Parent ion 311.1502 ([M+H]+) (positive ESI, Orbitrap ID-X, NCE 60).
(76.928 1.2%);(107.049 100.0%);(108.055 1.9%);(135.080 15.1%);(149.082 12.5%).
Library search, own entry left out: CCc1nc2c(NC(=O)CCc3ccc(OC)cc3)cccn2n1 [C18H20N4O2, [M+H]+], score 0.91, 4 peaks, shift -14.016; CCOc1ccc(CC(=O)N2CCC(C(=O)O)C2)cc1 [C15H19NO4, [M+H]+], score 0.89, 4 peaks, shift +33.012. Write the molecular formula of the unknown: C17H18N4O2. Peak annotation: 149.082 C7H9N4+, 135.080 C9H11O+, 107.049 C7H7O+. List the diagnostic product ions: 107.049 = hydroxybenzyl. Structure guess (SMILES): CCOc1ccc(CC(=O)Nc2cccn3nc(C)nc23)cc1. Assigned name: 2-(4-ETHOXYPHENYL)-N-{2-METHYL-[1,2,4]TRIAZOLO[1,5-A]PYRIDIN-8-YL}ACETAMIDE.
